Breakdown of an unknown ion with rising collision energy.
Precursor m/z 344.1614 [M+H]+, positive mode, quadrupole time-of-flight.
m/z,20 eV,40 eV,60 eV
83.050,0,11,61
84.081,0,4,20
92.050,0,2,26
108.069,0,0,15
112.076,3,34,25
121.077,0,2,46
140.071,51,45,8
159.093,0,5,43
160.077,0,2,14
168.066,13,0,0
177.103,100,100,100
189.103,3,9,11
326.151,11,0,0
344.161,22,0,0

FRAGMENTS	326.151 C18H20N3O3+; 189.103 C11H13N2O+; 177.103 C10H13N2O+; 168.066 C8H10NO3+; 160.077 C10H10NO+; 159.093 C10H11N2+; 140.071 C7H10NO2+; 121.077 C7H9N2+
FORMULA	C18H21N3O4
SMILES	CC1C(=O)N(CC(=O)Nc2cccc(N3CCCC3=O)c2)C(=O)C1C
NAME	2-(3,4-dimethyl-2,5-dioxopyrrolidin-1-yl)-N-[3-(2-oxopyrrolidin-1-yl)phenyl]acetamide
